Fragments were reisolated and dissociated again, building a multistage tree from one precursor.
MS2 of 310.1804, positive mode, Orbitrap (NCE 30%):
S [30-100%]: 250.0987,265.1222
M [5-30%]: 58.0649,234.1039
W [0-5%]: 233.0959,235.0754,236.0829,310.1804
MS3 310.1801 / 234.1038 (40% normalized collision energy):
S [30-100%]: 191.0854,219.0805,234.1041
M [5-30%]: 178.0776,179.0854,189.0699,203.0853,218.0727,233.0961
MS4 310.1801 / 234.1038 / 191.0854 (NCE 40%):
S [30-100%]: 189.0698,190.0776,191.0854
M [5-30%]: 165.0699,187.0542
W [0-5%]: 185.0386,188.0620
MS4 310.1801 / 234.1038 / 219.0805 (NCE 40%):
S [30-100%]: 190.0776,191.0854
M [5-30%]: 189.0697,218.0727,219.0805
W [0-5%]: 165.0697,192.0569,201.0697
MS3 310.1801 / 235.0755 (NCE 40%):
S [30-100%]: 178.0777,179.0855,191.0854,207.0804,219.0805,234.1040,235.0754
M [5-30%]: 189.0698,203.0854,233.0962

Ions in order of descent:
C20H24NO2+, minus C3H10NO gives C17H14O+, minus C2H3O gives C15H11+
C20H24NO2+, minus C3H10NO gives C17H14O+, minus CH3 gives C16H11O+
C20H24NO2+, minus C4H13N gives C16H11O2+
Q: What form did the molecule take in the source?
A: [M+H]+
Q: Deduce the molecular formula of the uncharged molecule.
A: C20H23NO2
Q: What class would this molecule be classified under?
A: Alkaloids and derivatives > 6,6a-secoaporphines
Q: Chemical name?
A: Atherosperminine
Q: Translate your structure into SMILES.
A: COc1cc(CCN(C)C)c2ccc3ccccc3c2c1OC
Q: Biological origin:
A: Annona muricata, Fissistigma glaucescens and 1 more
